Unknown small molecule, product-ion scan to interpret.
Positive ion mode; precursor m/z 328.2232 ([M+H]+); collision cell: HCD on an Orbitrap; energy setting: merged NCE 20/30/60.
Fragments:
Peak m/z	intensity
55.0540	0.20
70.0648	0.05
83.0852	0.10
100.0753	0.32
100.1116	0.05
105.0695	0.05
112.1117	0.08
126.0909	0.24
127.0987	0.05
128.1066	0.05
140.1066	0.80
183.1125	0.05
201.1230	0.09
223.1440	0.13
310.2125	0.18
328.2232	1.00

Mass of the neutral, [M+H]+ basis: 328.2232 - 1.0073 = 327.2159 Da
Formula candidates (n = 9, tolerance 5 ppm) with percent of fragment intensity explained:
C16H29N3O4 +0.4 ppm, 100%
C14H31F2N3OS +1.0 ppm, 48%
C9H29N9O2S -1.7 ppm, 53%
C10H30N7O3P +3.5 ppm, 42%
C17H25N7 -3.7 ppm, 21%
Going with C16H29N3O4 here - most fragments fit it, +0.4 ppm off, RDBE 4.
Given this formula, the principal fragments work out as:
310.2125 C16H28N3O3+, loss of water (H2O)
223.1440 C12H19N2O2+, loss of C4H11NO2
140.1066 C8H14NO+, loss of C8H16N2O3
126.0909 C7H12NO+, loss of C9H18N2O3
100.0753 C5H10NO+, loss of C11H20N2O3; methylene-morpholinium
83.0852 C6H11+, loss of C10H19N3O4
55.0540 C4H7+, loss of C12H23N3O4
Assign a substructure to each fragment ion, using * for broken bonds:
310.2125 *C(C)(CNC(=O)C(=O)N1CCC(C)CC1)CN1CCOCC1
223.1440 *CC(*)(C)CNC(=O)C(=O)N1CCC(C)CC1
140.1066 *CC(*)(C)CN1CCOCC1
126.0909 *C(=O)N1CCC(C)CC1
Pretty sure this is CC1CCN(C(=O)C(=O)NCC(C)(O)CN2CCOCC2)CC1 - formula checks out as C16H29N3O4.
